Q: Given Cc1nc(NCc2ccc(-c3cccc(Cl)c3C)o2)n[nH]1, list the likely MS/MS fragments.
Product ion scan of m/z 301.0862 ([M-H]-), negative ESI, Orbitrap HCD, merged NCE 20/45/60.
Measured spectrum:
96.043 / 35.5% C3H4N4-
97.051 / 41.0% C3H5N4-
123.067 / 34.7%
125.016 / 21.0% C7H6Cl-
167.026 / 27.1%
175.061 / 12.5% C8H7N4O-
301.085 / 100.0% C15H14ClN4O-
